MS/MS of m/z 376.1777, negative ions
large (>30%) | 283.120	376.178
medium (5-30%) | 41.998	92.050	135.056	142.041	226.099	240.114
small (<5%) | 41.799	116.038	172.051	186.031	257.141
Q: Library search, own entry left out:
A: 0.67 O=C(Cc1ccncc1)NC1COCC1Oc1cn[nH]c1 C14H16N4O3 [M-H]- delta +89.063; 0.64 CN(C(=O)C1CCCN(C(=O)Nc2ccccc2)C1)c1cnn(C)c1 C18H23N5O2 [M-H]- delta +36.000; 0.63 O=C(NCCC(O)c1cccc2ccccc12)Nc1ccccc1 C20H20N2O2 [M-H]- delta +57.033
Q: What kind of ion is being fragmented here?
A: [M-H]-
Q: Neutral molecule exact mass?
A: 377.1852
Q: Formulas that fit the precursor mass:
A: C13H24F5N5O2 (-0.1 ppm), C21H23N5O2 (-0.5 ppm), C11H29FN5O6P (+2.7 ppm), C14H28FN7S2 (+4.8 ppm); 30 CHNOPSFCl formulas within 5 ppm
Q: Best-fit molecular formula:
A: C21H23N5O2
Q: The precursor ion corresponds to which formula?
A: C21H22N5O2-
Q: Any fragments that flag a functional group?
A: 41.998 = cyanate
Q: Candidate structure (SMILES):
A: O=C(c1ccc2nc[nH]c2c1)N1CCC(Cn2nc3c(cc2=O)CCC3)CC1
Q: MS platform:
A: Orbitrap ID-X
Q: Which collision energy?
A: merged NCE 20/60
